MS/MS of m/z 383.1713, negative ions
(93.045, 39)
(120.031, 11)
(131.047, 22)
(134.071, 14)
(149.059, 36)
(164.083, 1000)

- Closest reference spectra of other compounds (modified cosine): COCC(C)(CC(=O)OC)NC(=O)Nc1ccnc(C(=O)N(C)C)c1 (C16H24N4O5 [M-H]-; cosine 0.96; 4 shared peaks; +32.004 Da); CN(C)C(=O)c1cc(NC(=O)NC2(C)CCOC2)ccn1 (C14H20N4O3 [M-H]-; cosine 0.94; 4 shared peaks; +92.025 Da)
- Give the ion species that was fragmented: [M+HCOO]-
- Neutral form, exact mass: 338.1743
- Formula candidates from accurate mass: C18H26O6 (+0.5 ppm), C19H22N4O2 (-3.5 ppm), C7H19F5N10 (+4.9 ppm), C12H24F2N6OS (+9.0 ppm), C14H30N2O3S2 (+9.8 ppm); 37 CHNOPSFCl formulas within 10 ppm
- Proposed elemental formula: C19H22N4O2
- Assign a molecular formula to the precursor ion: C20H23N4O4-
- Annotate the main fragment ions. 164.083 C8H10N3O-, 93.045 C5H5N2-
- Best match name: 4-({[(4-cyclopropylphenyl)methyl]carbamoyl}amino)-N,N-dimethylpyridine-2-carboxamide
- Can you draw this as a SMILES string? c1cc(CNC(=O)Nc2ccnc(C(=O)N(C)C)c2)ccc1C1CC1
- Which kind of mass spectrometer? Bruker timsTOF Pro 2
- CE: 40 eV
- CCS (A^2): 276.3
